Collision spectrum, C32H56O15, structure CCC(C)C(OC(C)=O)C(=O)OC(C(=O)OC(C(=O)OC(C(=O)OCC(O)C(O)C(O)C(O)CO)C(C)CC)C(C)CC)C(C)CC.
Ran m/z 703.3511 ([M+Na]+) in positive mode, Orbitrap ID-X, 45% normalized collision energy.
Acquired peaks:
MAJOR: 311.147 [C14H24NaO6+], 425.215 [C20H34NaO8+]
MODERATE: 197.078 [C8H14NaO4+], 301.126 [C12H22NaO7+], 415.194 [C18H32NaO9+], 703.349 [C32H56NaO15+]
MINOR: 187.057 [C6H12NaO5+], 251.126, 365.194, 539.280 [C26H44NaO10+]
